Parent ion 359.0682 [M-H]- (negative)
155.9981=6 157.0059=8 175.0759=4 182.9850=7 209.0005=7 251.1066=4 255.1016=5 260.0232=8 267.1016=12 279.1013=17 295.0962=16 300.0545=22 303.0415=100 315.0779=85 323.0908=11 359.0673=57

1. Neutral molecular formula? C19H17ClO5
2. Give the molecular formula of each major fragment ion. 323.0908 C19H15O5-, 315.0779 C18H16ClO3-, 303.0415 C16H12ClO4-, 300.0545 C17H13ClO3-, 295.0962 C18H15O4-, 279.1013 C18H15O3-, 267.1016 C17H15O3-, 157.0059 C7H6ClO2-
3. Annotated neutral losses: ClH (hydrogen chloride) to 323.0908, CO2 (carbon dioxide) to 315.0779
4. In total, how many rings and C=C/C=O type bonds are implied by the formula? 11
5. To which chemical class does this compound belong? Phenylpropanoids and polyketides / Depsides and depsidones
6. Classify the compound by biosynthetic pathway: Polyketides > Aromatic polyketides
7. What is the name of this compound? 2-Chlorounguinol
8. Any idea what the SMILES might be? CC=C(C)c1cc(O)c(C)c2c1Oc1cc(O)c(Cl)c(C)c1C(=O)O2
9. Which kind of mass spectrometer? Orbitrap ID-X
10. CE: NCE 30%
